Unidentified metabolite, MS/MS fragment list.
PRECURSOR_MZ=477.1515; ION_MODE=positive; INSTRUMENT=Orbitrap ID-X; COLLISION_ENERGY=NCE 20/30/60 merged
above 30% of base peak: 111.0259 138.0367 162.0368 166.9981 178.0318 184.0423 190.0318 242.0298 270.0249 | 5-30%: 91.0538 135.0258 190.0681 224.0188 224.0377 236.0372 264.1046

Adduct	[M+H]+
Formula	C23H28N2O5S2
Groups	carboxylic acid; ester; lactam; secondary amine; thioether; benzene ring; thiophene
Smiles	C1(NC(CCc2ccccc2)C(=O)OCC)CSC(c2cccs2)CN(CC(=O)O)C1=O
Name	Temocapril
